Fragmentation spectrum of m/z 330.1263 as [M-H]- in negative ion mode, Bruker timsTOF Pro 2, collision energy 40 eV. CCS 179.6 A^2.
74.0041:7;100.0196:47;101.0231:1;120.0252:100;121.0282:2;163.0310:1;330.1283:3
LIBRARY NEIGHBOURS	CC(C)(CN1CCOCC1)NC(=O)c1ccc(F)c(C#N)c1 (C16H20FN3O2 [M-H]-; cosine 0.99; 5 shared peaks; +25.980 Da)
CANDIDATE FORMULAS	C17H18FN3O3 (+1.1 ppm), C14H23Cl2N5 (+1.6 ppm), C12H24F3N3S2 (-8.4 ppm); 55 CHNOPSFCl formulas within 10 ppm
FORMULA	C17H18FN3O3
GROUPS	amide; lactam; nitrile; benzene ring; aryl fluoride
SMILES	N#Cc1cc(C(=O)NC2CCC(=O)NC2C2CCCO2)ccc1F
